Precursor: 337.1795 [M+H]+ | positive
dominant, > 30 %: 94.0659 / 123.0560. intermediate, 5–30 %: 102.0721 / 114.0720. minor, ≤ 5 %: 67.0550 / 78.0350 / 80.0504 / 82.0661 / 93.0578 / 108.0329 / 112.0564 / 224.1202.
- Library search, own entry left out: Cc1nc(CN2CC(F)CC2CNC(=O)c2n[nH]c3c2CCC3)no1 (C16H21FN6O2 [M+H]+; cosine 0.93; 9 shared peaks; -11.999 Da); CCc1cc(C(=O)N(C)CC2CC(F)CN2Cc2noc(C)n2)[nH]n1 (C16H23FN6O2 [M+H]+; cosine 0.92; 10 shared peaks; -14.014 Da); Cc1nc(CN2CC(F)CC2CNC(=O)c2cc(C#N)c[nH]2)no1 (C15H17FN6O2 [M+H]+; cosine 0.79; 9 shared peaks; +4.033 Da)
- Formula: C15H21FN6O2
- What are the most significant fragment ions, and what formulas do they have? 114.0720 C6H9FN+, 102.0721 C5H9FN+, 82.0661 C5H8N+
- Name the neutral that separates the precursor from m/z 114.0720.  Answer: C9H13N5O2
- Resolved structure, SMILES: CCc1cc(C(=O)NCC2CC(F)CN2Cc2noc(C)n2)[nH]n1
- Instrument: Bruker timsTOF Pro 2
- CE: 60 eV
- Collision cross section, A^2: 180.6
